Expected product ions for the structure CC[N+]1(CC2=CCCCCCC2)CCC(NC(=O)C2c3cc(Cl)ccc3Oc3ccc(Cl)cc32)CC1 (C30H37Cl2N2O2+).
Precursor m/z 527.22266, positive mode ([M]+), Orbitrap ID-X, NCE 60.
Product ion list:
Major [>30%]	248.98723 [C13H7Cl2O+] 112.11177 [C7H14N+] 110.09610 [C7H12N+] 81.06954 [C6H9+] 67.05390 [C5H7+]
Moderate [5-30%]	84.08043 [C5H10N+] 79.05390 [C6H7+] 58.06488 [C3H8N+] 55.05399 [C4H7+]
Minor [<5%]	123.11652 [C9H15+] 95.08527 [C7H11+] 82.06473 [C5H8N+] 69.06954 [C5H9+] 65.03828 [C5H5+] 56.04927 [C3H6N+] 53.03833 [C4H5+]
